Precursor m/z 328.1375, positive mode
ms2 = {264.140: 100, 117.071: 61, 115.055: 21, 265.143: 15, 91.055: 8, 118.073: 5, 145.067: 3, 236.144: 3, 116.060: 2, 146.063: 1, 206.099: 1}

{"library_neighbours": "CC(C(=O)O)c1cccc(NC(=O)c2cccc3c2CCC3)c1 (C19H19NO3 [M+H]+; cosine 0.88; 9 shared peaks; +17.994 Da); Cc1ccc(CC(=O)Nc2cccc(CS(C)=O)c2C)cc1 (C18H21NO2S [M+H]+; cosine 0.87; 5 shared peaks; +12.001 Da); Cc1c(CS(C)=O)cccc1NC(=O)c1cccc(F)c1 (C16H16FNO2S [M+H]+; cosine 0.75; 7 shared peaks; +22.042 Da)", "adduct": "[M+H]+", "formula": "C19H21NO2S", "fragments": "264.140 C18H18NO+, 236.144 C17H18N+, 117.071 C9H9+, 115.055 C9H7+, 91.055 C7H7+", "diagnostic_ions": "91.055 = benzyl/tropylium", "rdbe": "10", "name": "N-[3-(methanesulfinylmethyl)-2-methylphenyl]-1-phenylcyclopropane-1-carboxamide", "smiles": "Cc1c(CS(C)=O)cccc1NC(=O)C1(c2ccccc2)CC1", "instrument": "Bruker timsTOF Pro 2", "collision_energy": "stepped 20/40/60 eV", "ccs": "176.1"}
